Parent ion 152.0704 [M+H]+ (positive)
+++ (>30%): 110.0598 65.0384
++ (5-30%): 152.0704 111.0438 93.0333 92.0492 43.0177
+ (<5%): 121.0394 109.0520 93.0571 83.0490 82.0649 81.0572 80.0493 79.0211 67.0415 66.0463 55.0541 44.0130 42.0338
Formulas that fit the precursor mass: C8H9NO2 (-1.4 ppm), C3H10ClN5 (+4.3 ppm). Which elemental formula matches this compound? C8H9NO2. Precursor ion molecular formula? C8H10NO2+. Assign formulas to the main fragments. 110.0598 C6H8NO+, 93.0333 C6H5O+, 92.0492 C6H6N+, 82.0649 C5H8N+, 65.0384 C5H5+, 43.0177 C2H3O+. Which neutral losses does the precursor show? C2H2O (ketene) to 110.0598. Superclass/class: Benzene and substituted derivatives. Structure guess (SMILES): c1ccc(O)cc1NC(C)=O. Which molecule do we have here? 3-Acetamidophenol. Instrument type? Orbitrap ID-X, MSn scans merged into one pseudo-MS2. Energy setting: NCE 20/30/40/60 merged.
